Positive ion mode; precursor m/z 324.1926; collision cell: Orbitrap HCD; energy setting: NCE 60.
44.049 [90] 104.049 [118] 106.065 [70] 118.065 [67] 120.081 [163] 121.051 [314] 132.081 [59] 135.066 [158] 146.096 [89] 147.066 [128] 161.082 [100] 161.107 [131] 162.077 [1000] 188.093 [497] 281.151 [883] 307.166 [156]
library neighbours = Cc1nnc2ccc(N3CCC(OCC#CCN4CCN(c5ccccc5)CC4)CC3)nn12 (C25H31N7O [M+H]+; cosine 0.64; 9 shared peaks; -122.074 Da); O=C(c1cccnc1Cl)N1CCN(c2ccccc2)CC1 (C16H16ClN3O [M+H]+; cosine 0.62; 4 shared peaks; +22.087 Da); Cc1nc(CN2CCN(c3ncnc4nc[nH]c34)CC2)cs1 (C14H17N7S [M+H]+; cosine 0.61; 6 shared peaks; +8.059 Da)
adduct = [M+H]+
formula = C17H21N7
smiles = NCCn1ncc2c(N3CCN(c4ccccc4)CC3)ncnc21
